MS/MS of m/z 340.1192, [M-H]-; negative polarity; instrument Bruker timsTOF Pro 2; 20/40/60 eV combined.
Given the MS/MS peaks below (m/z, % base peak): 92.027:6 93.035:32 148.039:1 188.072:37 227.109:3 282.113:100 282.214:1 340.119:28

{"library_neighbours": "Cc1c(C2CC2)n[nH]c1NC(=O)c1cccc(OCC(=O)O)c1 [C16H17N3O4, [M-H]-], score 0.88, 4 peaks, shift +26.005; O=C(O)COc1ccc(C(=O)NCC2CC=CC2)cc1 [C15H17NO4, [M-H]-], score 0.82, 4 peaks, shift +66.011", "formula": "C19H19NO5", "groups": "carboxylic acid, amide, benzene ring, pyrrolidine", "smiles": "c1c(OCC(=O)O)cccc1C(=O)N1CCC(Oc2ccccc2)C1"}
